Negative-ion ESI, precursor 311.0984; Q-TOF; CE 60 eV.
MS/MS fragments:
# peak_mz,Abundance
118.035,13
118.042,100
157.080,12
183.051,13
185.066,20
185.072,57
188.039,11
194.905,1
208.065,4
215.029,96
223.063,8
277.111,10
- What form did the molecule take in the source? [M-H]-
- Theoretical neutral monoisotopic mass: 312.1045
- Determine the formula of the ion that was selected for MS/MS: C16H15N4OS-
- Which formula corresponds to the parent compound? C16H16N4OS
- Index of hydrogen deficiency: 11
- What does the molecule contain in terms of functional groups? thioether, benzene ring, imidazole, pyrimidine
- Which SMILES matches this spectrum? Cc1c(-c2ccccc2)[nH]c(SCc2nccn2C)nc1=O
